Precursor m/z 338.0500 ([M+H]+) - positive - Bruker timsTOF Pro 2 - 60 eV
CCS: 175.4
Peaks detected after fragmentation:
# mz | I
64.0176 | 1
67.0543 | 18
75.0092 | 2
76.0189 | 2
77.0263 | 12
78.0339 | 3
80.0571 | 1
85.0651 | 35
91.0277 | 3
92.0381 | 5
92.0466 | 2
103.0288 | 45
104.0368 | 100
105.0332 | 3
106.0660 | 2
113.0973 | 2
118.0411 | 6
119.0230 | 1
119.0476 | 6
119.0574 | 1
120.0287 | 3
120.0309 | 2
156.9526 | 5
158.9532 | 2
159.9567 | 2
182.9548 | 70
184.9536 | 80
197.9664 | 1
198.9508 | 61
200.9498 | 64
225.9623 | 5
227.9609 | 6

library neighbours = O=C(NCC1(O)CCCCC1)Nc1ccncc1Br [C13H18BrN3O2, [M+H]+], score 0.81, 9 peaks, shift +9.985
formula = C14H16BrN3O2
fragments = 104.0368 C6H4N2+; 103.0288 C6H3N2+; 85.0651 C5H9O+
smiles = CCOC1(c2nc(-c3ccncc3Br)no2)CCCC1
